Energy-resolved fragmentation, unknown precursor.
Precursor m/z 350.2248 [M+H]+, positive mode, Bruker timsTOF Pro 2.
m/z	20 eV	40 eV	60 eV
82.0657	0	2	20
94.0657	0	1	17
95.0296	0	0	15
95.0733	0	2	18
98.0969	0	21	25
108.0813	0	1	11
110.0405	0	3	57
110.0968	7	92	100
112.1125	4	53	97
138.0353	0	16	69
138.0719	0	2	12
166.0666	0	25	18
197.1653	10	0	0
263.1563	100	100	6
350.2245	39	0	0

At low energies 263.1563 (C15H20FN2O+) dominates the spectrum; 110.0968 (C7H12N+) does so at high energies.
Fragments: 263.1563 C15H20FN2O+; 197.1653 C11H21N2O+; 166.0666 C9H9FNO+; 138.0719 C8H9FN+; 138.0353 C7H5FNO+; 112.1125 C7H14N+; 110.0968 C7H12N+; 110.0405 C6H5FN+
Formula: C19H28FN3O2
Smiles: O=C(CCN1CCC(CN2CCOCC2)CC1)Nc1cccc(F)c1
Name: N-(3-fluorophenyl)-3-{4-[(morpholin-4-yl)methyl]piperidin-1-yl}propanamide
